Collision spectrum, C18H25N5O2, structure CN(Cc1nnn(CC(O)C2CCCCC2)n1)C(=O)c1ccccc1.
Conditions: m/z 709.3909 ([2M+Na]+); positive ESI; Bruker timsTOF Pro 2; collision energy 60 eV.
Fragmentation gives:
Dominant (>30%): [183.066; 226.096; 338.185; 366.191 [C18H25N5NaO2+]]
Intermediate (5-30%): [156.079; 197.069; 198.077 [C10H8N5+]; 199.084]
Minor (<5%): [118.066 [C8H8N+]; 170.058 [C9H9NNaO+]; 182.058; 196.061 [C10H6N5+]; 200.069; 203.116]
